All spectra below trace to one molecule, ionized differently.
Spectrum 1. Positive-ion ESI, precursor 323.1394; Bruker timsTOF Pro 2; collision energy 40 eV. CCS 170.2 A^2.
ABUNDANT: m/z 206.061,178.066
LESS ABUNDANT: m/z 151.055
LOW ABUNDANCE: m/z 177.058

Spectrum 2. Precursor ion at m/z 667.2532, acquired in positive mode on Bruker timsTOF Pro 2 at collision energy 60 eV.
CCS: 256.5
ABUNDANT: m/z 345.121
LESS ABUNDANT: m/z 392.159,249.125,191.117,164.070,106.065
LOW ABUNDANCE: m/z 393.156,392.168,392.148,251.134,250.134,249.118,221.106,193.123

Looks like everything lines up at 322.1321 from 323.1394 as [M+H]+, 322.1320 from 667.2532 as [2M+Na]+ neutral.
- Determine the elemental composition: C19H18N2O3
- Top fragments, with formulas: from the [M+H]+ precursor, 206.061 C14H8NO+; 178.066 C13H8N+; 177.058 C13H7N+; 151.055 C12H7+
- Structure, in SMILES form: N#Cc1ccccc1-c1ccccc1C(=O)NCC1COCCO1
